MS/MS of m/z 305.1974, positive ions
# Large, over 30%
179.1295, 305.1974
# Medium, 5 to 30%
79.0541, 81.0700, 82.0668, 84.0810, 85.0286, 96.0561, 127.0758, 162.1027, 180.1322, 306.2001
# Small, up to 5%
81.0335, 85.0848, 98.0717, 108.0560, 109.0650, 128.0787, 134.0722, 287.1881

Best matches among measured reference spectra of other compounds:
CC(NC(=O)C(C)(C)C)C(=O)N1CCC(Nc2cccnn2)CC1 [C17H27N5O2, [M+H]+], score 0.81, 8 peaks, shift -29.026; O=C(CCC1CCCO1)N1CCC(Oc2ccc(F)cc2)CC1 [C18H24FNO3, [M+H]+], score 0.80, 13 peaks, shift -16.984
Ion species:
[M+H]+
State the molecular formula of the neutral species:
C16H24N4O2
Which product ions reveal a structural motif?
84.0810 = tetrahydropyridinium (piperidine type)
SMILES:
O=C(CCC1CCCO1)N1CCC(Nc2cccnn2)CC1
Which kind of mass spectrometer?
Bruker timsTOF Pro 2
Collision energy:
20/40/60 eV combined
Collision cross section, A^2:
165.9
